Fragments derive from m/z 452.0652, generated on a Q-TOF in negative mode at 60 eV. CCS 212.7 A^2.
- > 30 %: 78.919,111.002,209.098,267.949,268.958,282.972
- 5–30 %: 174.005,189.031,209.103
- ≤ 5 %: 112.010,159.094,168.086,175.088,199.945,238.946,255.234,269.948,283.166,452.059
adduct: [M-H]-
formula: C19H24BrN3O3S
smiles: COc1cc(C(=O)Nc2nc(CN3CCCC(C)C3)cs2)cc(OC)c1Br
name: 4-bromo-3,5-dimethoxy-N-{4-[(3-methylpiperidin-1-yl)methyl]-1,3-thiazol-2-yl}benzamide
